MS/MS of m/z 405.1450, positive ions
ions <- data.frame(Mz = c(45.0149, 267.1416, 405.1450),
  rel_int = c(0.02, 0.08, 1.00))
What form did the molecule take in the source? [M+H]+. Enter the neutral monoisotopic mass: 404.1384. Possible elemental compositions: C16H17F5N6O (-1.7 ppm), C11H23F2N6O6P (-1.9 ppm), C26H19F3O (-2.7 ppm); 81 CHNOPSFCl formulas within 5 ppm. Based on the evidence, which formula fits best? C16H17F5N6O. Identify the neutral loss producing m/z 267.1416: C3HF3N2O. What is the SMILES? FC(F)c1cc(N2CCN(Cc3nnc(C(F)(F)F)o3)CC2)nc(C2CC2)n1. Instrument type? Orbitrap ID-X. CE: NCE 20%.
